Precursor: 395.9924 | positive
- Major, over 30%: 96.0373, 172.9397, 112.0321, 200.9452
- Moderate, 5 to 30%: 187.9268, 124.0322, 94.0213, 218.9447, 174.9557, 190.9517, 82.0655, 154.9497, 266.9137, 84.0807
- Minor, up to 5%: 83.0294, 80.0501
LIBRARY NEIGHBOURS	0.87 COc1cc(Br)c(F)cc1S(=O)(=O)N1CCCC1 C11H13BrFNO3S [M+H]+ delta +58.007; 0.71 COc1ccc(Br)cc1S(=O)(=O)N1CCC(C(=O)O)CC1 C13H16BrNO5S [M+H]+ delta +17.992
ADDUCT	[M+H]+
FORMULA	C13H15BrFNO5S
DIAGNOSTIC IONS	84.0807 = tetrahydropyridinium (piperidine type)
SMILES	COc1cc(Br)c(F)cc1S(=O)(=O)N1CCCC(C(=O)O)C1
INSTRUMENT	Bruker timsTOF Pro 2
COLLISION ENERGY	60 eV
